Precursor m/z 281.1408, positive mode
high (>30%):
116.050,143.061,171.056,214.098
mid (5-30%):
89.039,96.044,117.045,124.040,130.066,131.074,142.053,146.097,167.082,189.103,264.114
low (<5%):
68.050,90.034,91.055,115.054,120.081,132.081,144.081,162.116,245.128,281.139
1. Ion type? [M+H]+
2. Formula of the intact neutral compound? C16H16N4O
3. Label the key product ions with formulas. 214.098 C12H12N3O+; 171.056 C10H7N2O+; 143.061 C9H7N2+; 142.053 C9H6N2+; 116.050 C8H6N+
4. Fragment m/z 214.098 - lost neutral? C4H5N
5. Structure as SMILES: O=C(NCCn1cccc1)c1cccc(-n2cccn2)c1
6. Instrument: Bruker timsTOF Pro 2
7. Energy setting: 20/40/60 eV combined
8. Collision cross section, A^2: 163.7
